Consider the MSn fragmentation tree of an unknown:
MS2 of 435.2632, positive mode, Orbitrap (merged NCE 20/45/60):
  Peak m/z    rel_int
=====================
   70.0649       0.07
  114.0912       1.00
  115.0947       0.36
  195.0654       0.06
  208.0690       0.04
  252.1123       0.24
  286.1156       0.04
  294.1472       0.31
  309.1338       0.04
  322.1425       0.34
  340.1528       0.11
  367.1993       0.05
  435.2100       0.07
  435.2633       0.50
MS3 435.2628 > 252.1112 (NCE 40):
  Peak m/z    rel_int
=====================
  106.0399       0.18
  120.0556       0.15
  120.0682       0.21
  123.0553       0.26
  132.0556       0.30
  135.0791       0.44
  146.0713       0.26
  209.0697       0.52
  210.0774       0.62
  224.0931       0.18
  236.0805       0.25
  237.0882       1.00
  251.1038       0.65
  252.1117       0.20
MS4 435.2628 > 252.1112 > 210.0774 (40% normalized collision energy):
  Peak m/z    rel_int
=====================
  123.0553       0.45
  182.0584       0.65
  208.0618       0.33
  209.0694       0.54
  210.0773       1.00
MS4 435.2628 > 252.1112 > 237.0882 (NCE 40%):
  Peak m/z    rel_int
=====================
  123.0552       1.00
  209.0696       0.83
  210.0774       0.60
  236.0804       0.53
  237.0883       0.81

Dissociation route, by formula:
C23H31N8O+ -(C10H19N2O)-> C13H12N6+ -(C2H4N)-> C11H8N5+
C23H31N8O+ -(C10H19N2O)-> C13H12N6+ -(CH3)-> C12H9N6+
Precursor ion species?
[M+H]+
Empirical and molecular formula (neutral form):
C23H30N8O
Structure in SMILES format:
CN(C)C(=O)c1cc2cnc(Nc3ccc(N4CCNCC4)cn3)nc2n1C1CCCC1
Any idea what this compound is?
Ribociclib
